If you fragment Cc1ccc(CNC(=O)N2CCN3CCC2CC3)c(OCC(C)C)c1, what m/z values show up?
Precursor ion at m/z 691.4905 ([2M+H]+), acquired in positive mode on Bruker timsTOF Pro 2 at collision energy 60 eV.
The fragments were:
346.2494(1.000) "C20H32N3O2+";127.1233(0.728) "C7H15N2+";177.1282(0.560) "C12H17O+"
84.0814(0.178) "C5H10N+";121.0655(0.177) "C8H9O+";72.0814(0.123) "C4H10N+"
82.0654(0.091) "C5H8N+";153.1025(0.065) "C8H13N2O+";98.0968(0.050) "C6H12N+"
135.0808(0.044) "C9H11O+"
